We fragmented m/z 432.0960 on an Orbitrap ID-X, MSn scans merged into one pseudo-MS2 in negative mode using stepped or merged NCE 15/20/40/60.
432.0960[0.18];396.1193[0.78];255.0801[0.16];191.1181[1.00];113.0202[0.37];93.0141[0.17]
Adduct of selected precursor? [M+Cl]-. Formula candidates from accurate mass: C10H25FN3O10P (+1.1 ppm), C18H21F2N3O3S (-1.4 ppm), C16H20F5N3OS (+4.7 ppm), C13H25ClFN7S2 (-4.9 ppm); 72 CHNOPSFCl formulas within 5 ppm. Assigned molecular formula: C18H21F2N3O3S. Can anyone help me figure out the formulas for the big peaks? 396.1193 C18H20F2N3O3S-; 191.1181 C11H15N2O-; 93.0141 C6H2F-. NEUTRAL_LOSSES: ClH (hydrogen chloride) to 396.1193. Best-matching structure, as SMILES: CC(C)CN1CCn2cc(S(=O)(=O)NCc3ccc(F)cc3F)cc2C1=O.
